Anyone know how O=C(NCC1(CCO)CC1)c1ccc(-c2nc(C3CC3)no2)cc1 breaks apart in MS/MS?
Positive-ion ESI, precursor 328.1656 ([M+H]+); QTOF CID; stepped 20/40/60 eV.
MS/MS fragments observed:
**ABUNDANT, 30-100%** 104.0260	213.0669	230.0933
**LESS ABUNDANT, 5-30%** 81.0703	99.0807	103.0182	132.0212	148.0400	298.1562	310.1559	328.1670
**LOW ABUNDANCE, 0-5%** 79.0545	98.0967
